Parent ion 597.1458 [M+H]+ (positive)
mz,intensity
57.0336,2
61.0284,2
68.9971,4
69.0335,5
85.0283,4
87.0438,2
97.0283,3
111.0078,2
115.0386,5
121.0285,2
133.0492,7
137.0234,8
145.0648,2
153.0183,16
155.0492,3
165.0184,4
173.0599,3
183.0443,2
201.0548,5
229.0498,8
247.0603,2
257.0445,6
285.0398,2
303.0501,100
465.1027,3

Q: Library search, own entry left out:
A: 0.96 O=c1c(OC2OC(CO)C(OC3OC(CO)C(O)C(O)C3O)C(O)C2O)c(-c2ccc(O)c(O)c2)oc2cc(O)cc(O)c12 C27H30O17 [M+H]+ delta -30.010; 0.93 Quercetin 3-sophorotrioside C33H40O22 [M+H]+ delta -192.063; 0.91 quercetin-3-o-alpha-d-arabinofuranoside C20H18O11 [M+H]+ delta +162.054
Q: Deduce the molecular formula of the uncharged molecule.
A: C26H28O16
Q: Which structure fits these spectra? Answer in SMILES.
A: O=c1c(OC2OC(CO)C(O)C(O)C2OC2OCC(O)(CO)C2O)c(-c2ccc(O)c(O)c2)oc2cc(O)cc(O)c12
Q: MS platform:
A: Orbitrap ID-X, MSn scans merged into one pseudo-MS2
Q: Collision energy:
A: NCE 15/20/40/60 merged
